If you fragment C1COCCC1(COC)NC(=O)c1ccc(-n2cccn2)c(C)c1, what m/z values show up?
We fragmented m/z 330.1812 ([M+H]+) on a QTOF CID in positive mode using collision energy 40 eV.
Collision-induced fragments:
89.0389 2
97.0651 8
130.0655 10
142.0535 2
156.0689 3
157.0765 17
159.0922 17
185.0717 100
202.0981 12
